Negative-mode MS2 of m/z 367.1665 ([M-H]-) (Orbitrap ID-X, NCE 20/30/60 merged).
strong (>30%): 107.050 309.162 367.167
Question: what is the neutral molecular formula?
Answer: C21H24N2O4
Question: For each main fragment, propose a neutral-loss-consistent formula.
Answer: 309.162 C19H21N2O2-
Question: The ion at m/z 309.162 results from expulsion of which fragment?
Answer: C2H2O2
Question: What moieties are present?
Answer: amide; lactam; methoxy; benzene ring
Question: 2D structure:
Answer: COc1cc(NC(=O)COc2cccc(C)c2)ccc1N1CCCCC1=O
